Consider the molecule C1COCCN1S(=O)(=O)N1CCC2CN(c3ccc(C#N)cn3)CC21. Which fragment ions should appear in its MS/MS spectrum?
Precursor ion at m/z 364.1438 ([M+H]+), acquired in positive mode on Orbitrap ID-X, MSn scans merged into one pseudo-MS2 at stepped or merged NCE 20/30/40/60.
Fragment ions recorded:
ms2 = [
    (55.054, 0.061, "C4H7+"),
    (56.049, 0.052, "C3H6N+"),
    (67.042, 0.031, "C4H5N+"),
    (82.065, 0.531, "C5H8N+"),
    (86.060, 0.036, "C4H8NO+"),
    (94.065, 0.204, "C6H8N+"),
    (103.029, 0.032, "C6H3N2+"),
    (121.040, 0.110),
    (130.032, 0.055, "C5H8NOS+"),
    (132.056, 0.141, "C7H6N3+"),
    (144.056, 0.044, "C8H6N3+"),
    (170.071, 0.125, "C10H8N3+"),
    (171.067, 0.246),
    (184.087, 0.055, "C11H10N3+"),
    (185.082, 0.027, "C10H9N4+"),
    (196.087, 0.046, "C12H10N3+"),
    (211.098, 0.052, "C12H11N4+"),
    (213.114, 1.000, "C12H13N4+"),
    (277.075, 0.487, "C12H13N4O2S+"),
    (364.144, 0.681, "C16H22N5O3S+")
]
